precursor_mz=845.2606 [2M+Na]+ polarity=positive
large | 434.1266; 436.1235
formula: C19H23ClFN3O4
instrument: Bruker timsTOF Pro 2
collision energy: stepped 20/40/60 eV
ccs: 283.9
